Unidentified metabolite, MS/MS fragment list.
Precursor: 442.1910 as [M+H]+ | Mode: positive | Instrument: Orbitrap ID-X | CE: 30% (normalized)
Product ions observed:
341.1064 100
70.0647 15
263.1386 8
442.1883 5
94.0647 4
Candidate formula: C22H27N5O3S. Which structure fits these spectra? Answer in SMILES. Cc1nn(C)c(C)c1S(=O)(=O)N1CCC(COc2cc(-c3ccccc3)ncn2)CC1.
